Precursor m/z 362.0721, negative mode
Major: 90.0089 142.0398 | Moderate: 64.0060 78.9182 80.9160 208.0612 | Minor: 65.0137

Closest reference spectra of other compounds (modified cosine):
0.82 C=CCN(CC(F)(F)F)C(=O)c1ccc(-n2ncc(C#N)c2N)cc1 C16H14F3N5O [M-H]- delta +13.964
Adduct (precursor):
[M-H]-
Which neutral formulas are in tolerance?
C18H13N5O2S (+1.0 ppm), C14H22Cl2F3NS (-2.3 ppm), C14H19Cl2F4NO (+3.8 ppm); 56 CHNOPSFCl formulas within 5 ppm
Molecular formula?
C18H13N5O2S
What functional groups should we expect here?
nitrile, sulfonamide, benzene ring, imidazole, pyrimidine
What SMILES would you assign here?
Cc1ccccc1S(=O)(=O)Nc1nc2nc3ccccc3n2cc1C#N
Which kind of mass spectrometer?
Orbitrap ID-X
Energy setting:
60% (normalized)
